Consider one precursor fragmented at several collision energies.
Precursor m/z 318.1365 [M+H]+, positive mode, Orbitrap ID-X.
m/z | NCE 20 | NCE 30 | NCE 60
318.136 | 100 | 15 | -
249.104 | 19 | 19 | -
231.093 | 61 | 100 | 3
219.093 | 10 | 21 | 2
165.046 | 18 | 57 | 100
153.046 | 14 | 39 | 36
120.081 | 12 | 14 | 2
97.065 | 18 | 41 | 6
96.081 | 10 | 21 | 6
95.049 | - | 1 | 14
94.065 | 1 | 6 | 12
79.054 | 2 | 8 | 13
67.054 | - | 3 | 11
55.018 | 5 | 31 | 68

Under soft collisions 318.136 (C15H17FN5O2+) leads; under hard collisions 165.046 (C8H6FN2O+) leads.
FRAGMENTS: 249.104 C13H14FN2O2+; 231.093 C13H12FN2O+; 219.093 C12H12FN2O+; 165.046 C8H6FN2O+; 153.046 C7H6FN2O+; 97.065 C6H9O+; 96.081 C6H10N+; 95.049 C6H7O+
FORMULA: C15H16FN5O2
SMILES: OC1(Cn2ccnn2)CCN(c2nc3c(F)cccc3o2)CC1
